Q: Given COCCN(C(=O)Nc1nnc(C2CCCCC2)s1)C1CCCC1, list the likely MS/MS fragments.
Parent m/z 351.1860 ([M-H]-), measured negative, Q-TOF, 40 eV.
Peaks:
(108.082, 44) C7H10N-
(108.084, 35)
(110.098, 758) C7H12N-
(136.076, 107) C8H10NO-
(178.098, 999)
(182.076, 516) C8H12N3S-
(208.090, 62)
(210.125, 707)
(319.159, 101) C16H23N4OS-
(351.181, 23)
Ion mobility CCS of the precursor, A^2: 198.4
